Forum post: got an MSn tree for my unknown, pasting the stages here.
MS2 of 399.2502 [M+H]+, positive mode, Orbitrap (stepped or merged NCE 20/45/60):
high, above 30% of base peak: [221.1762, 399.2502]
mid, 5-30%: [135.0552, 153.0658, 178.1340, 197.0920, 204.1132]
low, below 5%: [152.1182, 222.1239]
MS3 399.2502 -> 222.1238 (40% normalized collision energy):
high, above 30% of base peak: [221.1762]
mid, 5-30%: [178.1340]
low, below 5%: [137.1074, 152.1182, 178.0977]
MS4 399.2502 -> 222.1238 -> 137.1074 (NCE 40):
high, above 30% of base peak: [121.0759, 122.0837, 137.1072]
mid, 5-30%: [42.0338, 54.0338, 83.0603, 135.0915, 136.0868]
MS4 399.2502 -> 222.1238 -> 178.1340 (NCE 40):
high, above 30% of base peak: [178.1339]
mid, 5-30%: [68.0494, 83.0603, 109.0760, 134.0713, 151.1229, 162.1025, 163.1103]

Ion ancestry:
C21H31N6O2+ -(C10H15N3)-> C11H16N3O2+ -(C3H3NO2)-> C8H13N2+
C21H31N6O2+ -(C10H15N3)-> C11H16N3O2+ -(CO2)-> C10H16N3+
Formula: C21H30N6O2
Give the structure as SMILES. Cc1cc(N2CCN(C(=O)c3n[nH]c4c3CC(C)OC4C)CC2)nc(C(C)C)n1
